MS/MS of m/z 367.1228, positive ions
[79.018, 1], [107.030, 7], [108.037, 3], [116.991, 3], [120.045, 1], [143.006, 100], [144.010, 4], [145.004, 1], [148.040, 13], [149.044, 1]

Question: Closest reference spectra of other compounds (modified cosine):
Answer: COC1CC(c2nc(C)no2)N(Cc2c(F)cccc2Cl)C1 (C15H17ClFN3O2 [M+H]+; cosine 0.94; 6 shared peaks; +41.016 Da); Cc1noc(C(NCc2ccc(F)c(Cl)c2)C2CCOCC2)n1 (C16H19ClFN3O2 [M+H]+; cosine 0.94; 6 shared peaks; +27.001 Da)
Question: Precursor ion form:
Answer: [M+H]+
Question: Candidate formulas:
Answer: C18H20ClFN2O3 (+2.4 ppm), C16H24F2O3S2 (+5.5 ppm), C15H24ClFN2O3S (-6.8 ppm), C16H20Cl2N6 (+7.8 ppm); 124 CHNOPSFCl formulas within 10 ppm
Question: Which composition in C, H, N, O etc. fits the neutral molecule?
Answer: C18H20ClFN2O3
Question: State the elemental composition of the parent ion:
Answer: C18H21ClFN2O3+
Question: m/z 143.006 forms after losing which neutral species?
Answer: C11H16N2O3
Question: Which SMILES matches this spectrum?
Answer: CCOC(=O)c1[nH]c(C)c(C(=O)N(C)Cc2c(F)cccc2Cl)c1C
Question: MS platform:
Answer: Bruker timsTOF Pro 2
Question: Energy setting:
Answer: 60 eV
Question: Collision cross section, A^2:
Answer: 184.4
